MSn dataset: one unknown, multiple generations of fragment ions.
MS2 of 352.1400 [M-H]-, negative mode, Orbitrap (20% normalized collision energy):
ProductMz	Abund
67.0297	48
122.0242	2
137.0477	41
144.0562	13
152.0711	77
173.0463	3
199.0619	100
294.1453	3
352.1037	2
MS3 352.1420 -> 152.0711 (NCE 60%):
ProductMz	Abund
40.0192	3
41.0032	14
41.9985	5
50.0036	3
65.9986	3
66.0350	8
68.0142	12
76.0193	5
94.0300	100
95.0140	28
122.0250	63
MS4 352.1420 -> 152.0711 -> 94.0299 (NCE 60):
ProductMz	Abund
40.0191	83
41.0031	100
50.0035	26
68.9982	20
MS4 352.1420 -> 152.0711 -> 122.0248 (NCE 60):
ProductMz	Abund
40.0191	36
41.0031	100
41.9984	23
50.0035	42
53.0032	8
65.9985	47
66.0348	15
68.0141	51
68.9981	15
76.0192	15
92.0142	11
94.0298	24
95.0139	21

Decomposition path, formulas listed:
C18H18N5O3- -(C10H8N4O)-> C8H10NO2- -(C3H6O)-> C5H4NO-
C18H18N5O3- -(C10H8N4O)-> C8H10NO2- -(C2H6)-> C6H4NO2-
Formula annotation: C18H19N5O3. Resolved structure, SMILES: c1cc(OC)cc(NC(=O)NCc2cccnc2-n2ccnc2)c1OC.
